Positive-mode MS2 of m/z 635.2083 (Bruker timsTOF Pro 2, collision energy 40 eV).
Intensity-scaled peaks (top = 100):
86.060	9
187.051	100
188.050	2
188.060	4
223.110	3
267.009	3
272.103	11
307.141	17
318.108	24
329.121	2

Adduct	[2M+H]+
Formula	C15H15N3O5
Fragments	318.108 C15H16N3O5+; 272.103 C14H14N3O3+; 187.051 C10H7N2O2+
Groups	carboxylic acid, amide, benzene ring, morpholine
Smiles	Cc1nc(-c2cccc(C(=O)N3CCOCC3C(=O)O)c2)no1
